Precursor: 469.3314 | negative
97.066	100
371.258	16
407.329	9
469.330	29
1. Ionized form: [M-H]-
2. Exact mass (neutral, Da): 470.3396
3. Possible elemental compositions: C24H47N4O3P (+0.2 ppm), C25H46F4O3 (+0.8 ppm), C23H43FN6O3 (+1.3 ppm), C30H46O4 (-2.0 ppm); 25 CHNOPSFCl formulas within 5 ppm
4. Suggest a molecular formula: C30H46O4
5. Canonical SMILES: CC(=CCCC(CO)C1CCC2(C)C3=C(CCC12C)C1(C)CCC(=O)C(C)(C)C1CC3)C(=O)O
6. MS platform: Orbitrap ID-X
7. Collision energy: NCE 60
